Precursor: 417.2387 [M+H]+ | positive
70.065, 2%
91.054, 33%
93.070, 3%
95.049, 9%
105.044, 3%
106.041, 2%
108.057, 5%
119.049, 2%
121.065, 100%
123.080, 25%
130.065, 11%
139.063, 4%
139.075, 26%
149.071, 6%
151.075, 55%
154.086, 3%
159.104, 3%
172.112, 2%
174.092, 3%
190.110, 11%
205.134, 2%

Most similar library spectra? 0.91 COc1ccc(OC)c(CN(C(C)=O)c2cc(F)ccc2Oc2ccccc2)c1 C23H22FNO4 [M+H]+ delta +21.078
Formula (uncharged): C23H32N2O5
What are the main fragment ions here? 151.075 C9H11O2+, 139.075 C8H11O2+, 123.080 C8H11O+, 121.065 C8H9O+, 91.054 C7H7+
Which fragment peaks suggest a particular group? 91.054 = benzyl/tropylium
Deduced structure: COc1ccc(OC)c(COCC(O)CN2CCN(c3ccccc3OC)CC2)c1
Instrument: Orbitrap ID-X
Collision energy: NCE 60
